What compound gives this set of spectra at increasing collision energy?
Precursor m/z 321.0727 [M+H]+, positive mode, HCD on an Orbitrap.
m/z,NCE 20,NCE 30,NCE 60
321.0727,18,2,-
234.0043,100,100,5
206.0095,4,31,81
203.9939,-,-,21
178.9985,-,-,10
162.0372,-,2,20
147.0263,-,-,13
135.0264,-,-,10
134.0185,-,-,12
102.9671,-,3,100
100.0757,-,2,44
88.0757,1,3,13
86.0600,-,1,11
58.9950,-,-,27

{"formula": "C15H16N2O2S2", "name": "2-(4-morpholinyl)-2-oxoethyl 4-phenyl-1,3-thiazol-2-yl sulfide", "smiles": "O=C(CSc1nc(-c2ccccc2)cs1)N1CCOCC1"}
